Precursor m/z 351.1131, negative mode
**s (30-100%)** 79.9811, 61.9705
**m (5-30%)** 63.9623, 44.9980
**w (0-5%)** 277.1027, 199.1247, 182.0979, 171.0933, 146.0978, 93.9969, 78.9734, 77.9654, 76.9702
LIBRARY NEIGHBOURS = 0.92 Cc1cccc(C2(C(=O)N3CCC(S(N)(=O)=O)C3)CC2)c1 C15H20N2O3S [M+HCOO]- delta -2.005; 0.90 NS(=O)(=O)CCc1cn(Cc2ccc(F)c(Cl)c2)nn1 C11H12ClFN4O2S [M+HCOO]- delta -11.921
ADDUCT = [M+HCOO]-
CANDIDATE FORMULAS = C14H18N4O2S (-0.5 ppm), C8H17F3N4O5 (-0.7 ppm), C14H24ClO3P (-0.9 ppm), C8H21Cl2FN6O (+3.6 ppm), C11H19FN4O3S (-4.2 ppm); 21 CHNOPSFCl formulas within 5 ppm
FORMULA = C14H18N4O2S
RDBE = 8
SMILES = NS(=O)(=O)CCc1cn(-c2cccc3c2CCCC3)nn1
INSTRUMENT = Orbitrap ID-X
COLLISION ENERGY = NCE 60%
